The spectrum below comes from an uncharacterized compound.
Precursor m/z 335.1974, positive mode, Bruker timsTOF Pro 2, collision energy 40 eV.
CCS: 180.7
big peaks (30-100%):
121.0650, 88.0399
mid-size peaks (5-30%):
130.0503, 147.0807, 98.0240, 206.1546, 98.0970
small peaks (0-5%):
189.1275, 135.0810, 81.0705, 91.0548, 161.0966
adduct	[M+H]+
neutral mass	334.1893
diagnostic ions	91.0548 = benzyl/tropylium
formula	C18H26N2O4
groups	amide; methoxy; carbamate; benzene ring
smiles	COC(=O)NCCC(=O)N1CCCCCC1c1ccc(OC)cc1
